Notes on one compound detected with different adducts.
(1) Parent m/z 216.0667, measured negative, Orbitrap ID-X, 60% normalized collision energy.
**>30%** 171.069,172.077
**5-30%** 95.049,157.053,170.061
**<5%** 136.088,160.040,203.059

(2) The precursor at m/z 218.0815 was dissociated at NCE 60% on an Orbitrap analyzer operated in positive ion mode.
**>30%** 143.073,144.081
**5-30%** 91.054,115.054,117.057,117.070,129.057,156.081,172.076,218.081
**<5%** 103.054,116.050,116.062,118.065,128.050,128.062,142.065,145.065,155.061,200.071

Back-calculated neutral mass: 217.0740 from 216.0667 as [M-H]-; 217.0742 from 218.0815 as [M+H]+.
1. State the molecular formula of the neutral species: C12H11NO3
2. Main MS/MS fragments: from the [M-H]- precursor, 203.059 C11H9NO3-, 172.077 C11H10NO-, 171.069 C11H9NO-, 170.061 C11H8NO-, 157.053 C10H7NO-
3. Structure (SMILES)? Cc1cc(C)c2[nH]cc(C(=O)O)c(=O)c2c1
4. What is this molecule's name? 6,8-Dimethyl-4-hydroxyquinoline-3-carboxylic acid
